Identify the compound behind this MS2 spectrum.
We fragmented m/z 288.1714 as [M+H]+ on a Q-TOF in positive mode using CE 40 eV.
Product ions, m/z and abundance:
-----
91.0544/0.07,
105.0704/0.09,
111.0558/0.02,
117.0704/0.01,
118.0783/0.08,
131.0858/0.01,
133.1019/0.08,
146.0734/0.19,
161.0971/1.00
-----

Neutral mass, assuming [M+H]+: 288.1714 - 1.0073 = 287.1641 Da.
Candidate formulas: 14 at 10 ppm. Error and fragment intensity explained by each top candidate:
C16H21N3O2 +2.6 ppm, 100%
C11H22ClN7 +5.6 ppm, 98%
C9H18FN9O +8.0 ppm, 100%
Candidate C16H21N3O2 preferred (+2.6 ppm, RDBE 8); candidates such as C9H18FN9O achieve the same coverage only with more heteroatom kinds.
How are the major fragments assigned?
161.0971 C11H13O+, loss of C5H9N3O
133.1019 C10H13+, loss of C6H9N3O2
118.0783 C9H10+, loss of C7H12N3O2
The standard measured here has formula C16H21N3O2 and structure Cc1noc(CCNC(=O)c2ccc(C(C)(C)C)cc2)n1.
